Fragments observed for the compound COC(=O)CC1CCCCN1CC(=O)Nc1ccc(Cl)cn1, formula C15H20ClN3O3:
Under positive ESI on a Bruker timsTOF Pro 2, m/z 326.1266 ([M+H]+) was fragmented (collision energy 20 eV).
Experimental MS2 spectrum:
abundant, above 30% of base peak: m/z 169.0171	170.1182	252.0902	326.1270
less abundant, 5-30%: m/z 158.1183
low abundance, below 5%: m/z 84.0812	198.1129
